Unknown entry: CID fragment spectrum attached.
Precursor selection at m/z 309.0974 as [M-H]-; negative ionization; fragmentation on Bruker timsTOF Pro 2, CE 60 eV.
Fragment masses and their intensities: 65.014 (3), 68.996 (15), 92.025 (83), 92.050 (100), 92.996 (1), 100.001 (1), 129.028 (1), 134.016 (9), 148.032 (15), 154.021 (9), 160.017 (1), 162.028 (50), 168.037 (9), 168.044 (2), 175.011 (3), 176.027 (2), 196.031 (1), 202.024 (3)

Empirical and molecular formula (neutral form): C14H13F3N4O. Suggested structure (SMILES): CC(Nc1nccc(C(F)(F)F)n1)C(=O)Nc1ccccc1.
